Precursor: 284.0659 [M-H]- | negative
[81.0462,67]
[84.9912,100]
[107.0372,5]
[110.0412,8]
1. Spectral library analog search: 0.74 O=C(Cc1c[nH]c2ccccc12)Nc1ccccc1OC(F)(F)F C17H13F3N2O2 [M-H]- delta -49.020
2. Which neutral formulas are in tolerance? C8H20N3O2PS2 (-1.0 ppm), C12H10F3N3O2 (+2.3 ppm), C10H15F3NO3P (-3.5 ppm), C7H11ClF3N7 (+5.3 ppm), C9H19NO5S2 (+9.5 ppm); 31 CHNOPSFCl formulas within 10 ppm
3. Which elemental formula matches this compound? C12H10F3N3O2
4. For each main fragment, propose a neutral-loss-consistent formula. 107.0372 C6H5NO-, 84.9912 CF3O-, 81.0462 C4H5N2-
5. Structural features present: amide, benzene ring, imidazole, trifluoromethyl
6. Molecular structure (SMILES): Cc1nc(C(=O)Nc2ccc(OC(F)(F)F)cc2)c[nH]1
7. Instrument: Bruker timsTOF Pro 2
8. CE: 60 eV
